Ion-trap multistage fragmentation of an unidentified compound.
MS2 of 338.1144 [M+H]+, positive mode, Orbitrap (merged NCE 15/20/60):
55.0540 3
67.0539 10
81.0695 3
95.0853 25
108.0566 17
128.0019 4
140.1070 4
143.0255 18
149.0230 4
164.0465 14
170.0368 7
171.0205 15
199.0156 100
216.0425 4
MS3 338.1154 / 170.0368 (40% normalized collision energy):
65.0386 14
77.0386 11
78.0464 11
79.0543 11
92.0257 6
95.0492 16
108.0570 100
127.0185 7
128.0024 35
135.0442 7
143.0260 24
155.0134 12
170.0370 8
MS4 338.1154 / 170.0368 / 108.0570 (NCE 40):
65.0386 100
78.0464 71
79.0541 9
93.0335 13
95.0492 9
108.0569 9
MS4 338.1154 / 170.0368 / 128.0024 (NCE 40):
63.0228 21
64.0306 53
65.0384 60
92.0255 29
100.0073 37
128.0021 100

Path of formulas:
C17H21ClNO4+, minus C9H12O3 gives C8H9ClNO+, minus CHClN gives C7H8O+
C17H21ClNO4+, minus C9H12O3 gives C8H9ClNO+, minus C2H4N gives C6H5ClO+
1. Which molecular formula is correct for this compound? C17H20ClNO4
2. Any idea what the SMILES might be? COc1ccc(C(NC(=O)CC2=CCCCC2)C(=O)O)cc1Cl
